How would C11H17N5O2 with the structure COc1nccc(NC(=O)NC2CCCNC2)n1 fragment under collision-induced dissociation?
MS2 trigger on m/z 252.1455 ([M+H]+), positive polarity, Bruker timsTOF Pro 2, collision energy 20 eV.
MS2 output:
84.0808 21 C5H10N+
101.1078 27 C5H13N2+
126.0668 46 C5H8N3O+
127.0867 27 C6H11N2O+
152.0460 100 C6H6N3O2+
252.1465 18 C11H18N5O2+
CCS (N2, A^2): 159.9
